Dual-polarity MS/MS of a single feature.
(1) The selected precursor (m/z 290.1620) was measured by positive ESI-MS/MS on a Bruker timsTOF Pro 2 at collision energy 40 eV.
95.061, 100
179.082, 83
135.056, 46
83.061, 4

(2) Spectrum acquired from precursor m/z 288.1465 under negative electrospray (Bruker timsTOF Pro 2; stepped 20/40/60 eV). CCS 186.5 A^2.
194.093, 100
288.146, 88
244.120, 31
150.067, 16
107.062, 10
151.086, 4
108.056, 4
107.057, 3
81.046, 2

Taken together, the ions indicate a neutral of 289.1547 from 290.1620 as [M+H]+, 289.1538 from 288.1465 as [M-H]-.
Question: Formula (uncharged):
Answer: C14H19N5O2
Question: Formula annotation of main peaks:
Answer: from the [M-H]- precursor, 244.120 C12H14N5O-, 194.093 C9H12N3O2-, 151.086 C8H11N2O-, 150.067 C7H8N3O-, 107.062 C6H7N2-
Question: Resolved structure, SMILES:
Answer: Cc1n[nH]cc1CNC(=O)c1n[nH]c2c1CC(C)OC2C
